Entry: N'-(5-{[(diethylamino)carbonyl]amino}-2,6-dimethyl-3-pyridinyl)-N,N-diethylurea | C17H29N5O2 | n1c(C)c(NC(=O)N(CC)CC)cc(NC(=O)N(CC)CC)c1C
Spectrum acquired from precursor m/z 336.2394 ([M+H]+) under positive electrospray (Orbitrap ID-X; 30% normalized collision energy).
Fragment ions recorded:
- over 30%: 190.0610 [C9H8N3O2+]
- 5 to 30%: 263.1501 [C13H19N4O2+], 74.0962 [C4H12N+]
